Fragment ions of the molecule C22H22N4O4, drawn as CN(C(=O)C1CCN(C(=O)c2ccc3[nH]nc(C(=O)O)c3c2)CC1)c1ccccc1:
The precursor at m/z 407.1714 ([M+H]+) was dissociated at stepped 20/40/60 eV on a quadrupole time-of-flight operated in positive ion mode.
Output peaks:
90.035:8[C6H4N+] 108.081:3[C7H10N+] 112.076:6[C6H10NO+] 117.046:25[C7H5N2+] 143.024:6[C8H3N2O+] 145.041:30[C8H5N2O+] 171.019:9[C9H3N2O2+] 189.030:100[C9H5N2O3+] 219.149:5[C13H19N2O+] 272.103:6[C14H14N3O3+] 300.098:21[C15H14N3O4+] 407.172:33[C22H23N4O4+]
